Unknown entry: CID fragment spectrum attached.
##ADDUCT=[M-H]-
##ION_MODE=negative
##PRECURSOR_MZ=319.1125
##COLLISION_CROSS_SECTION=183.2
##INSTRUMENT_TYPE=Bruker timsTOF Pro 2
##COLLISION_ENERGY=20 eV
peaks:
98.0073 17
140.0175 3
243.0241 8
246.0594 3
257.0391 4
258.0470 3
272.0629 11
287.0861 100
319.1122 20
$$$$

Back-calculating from [M-H]-, 319.1125 + 1.0073 yields a neutral mass of 320.1198 Da.
Mass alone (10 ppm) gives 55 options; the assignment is C16H20N2O3S, error +1.0 ppm, RDBE 8.
Working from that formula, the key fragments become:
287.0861 C15H15N2O2S-, loss of methanol (CH4O)
272.0629 C14H12N2O2S-, loss of C2H7O
257.0391 C13H9N2O2S-, loss of C3H10O
243.0241 C12H7N2O2S-, loss of C4H12O
98.0073 C4H4NS-, loss of C12H15NO3
The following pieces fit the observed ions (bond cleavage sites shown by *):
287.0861 *CC(NC(=O)c1csnc1C)c1ccc(OCC)cc1
243.0241 *Oc1ccc(C(*)NC(=O)c2csnc2C)cc1
98.0073 *c1csnc1C
Here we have N-[1-(4-ethoxyphenyl)-2-methoxyethyl]-3-methyl-1,2-thiazole-4-carboxamide, C16H20N2O3S, whose SMILES is CCOc1ccc(C(COC)NC(=O)c2csnc2C)cc1.
